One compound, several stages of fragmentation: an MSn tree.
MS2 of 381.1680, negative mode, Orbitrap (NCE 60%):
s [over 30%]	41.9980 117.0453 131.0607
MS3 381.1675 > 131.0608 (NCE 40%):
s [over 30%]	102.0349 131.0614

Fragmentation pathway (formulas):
C19H21N6O3- -(C11H14N4O3)-> C8H7N2-
Adduct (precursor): [M-H]-. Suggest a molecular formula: C19H22N6O3. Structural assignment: Cn1c(N2CCC(NC(=O)Cn3cnc4ccccc43)C2)cc(=O)n(C)c1=O.
